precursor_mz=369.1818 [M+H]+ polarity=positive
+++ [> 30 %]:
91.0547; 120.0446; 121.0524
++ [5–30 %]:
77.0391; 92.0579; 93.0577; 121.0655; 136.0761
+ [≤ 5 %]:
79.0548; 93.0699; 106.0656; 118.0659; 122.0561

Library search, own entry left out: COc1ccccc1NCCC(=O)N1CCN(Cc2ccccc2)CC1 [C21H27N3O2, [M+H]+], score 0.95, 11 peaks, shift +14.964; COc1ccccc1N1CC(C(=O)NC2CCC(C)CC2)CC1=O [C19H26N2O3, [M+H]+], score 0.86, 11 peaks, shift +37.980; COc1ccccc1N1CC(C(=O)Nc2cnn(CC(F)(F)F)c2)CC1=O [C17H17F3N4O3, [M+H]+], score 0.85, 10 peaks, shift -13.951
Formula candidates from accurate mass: C16H27F3N2O2S (0.0 ppm), C18H25FN2O5 (-0.6 ppm), C21H24N2O4 (+2.5 ppm), C16H22F2N6O2 (-7.4 ppm), C14H29FN4O2S2 (+8.0 ppm); 67 CHNOPSFCl formulas within 10 ppm
Anyone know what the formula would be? C21H24N2O4
Exercise: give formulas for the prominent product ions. 121.0524 C7H7NO+, 120.0446 C7H6NO+, 91.0547 C7H7+
Structure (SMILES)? COc1ccccc1CN(C)C(=O)C1CC(=O)N(c2ccccc2OC)C1
MS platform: Bruker timsTOF Pro 2
CE: 60 eV
Collision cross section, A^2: 186.2
